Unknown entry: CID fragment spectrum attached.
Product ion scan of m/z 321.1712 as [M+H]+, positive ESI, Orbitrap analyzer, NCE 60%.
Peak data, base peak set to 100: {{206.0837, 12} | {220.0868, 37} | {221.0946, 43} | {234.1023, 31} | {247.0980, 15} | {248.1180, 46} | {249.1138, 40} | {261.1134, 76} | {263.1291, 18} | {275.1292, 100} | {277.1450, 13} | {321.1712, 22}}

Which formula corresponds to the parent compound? C19H20N4O
Compound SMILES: c12ccccc1cc(N1CCOCC1)nc2-c1ccc(NC)nc1
